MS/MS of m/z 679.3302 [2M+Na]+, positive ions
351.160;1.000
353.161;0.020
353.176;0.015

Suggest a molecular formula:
C18H21FN4O
What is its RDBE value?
10
MS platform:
Bruker timsTOF Pro 2
Collision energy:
40 eV
Collision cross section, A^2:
255.1
